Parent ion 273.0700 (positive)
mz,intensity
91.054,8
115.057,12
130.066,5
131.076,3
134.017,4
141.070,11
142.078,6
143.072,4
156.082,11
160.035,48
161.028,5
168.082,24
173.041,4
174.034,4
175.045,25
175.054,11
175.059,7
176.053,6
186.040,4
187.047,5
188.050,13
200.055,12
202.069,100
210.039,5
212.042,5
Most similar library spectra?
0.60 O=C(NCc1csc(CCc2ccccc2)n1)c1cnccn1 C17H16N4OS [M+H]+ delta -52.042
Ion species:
[M+H-NH3]+
Formula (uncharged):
C14H15N3O2S
Annotate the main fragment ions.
202.069 C12H12NS+, 200.055 C12H10NS+, 176.053 C10H10NS+, 175.045 C10H9NS+, 160.035 C10H8S+
Tentative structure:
CC(Nc1cccc(-c2ccsc2)c1)C(=O)NC(N)=O
Which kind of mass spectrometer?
Bruker timsTOF Pro 2
Which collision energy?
40 eV
Collision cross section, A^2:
171.6
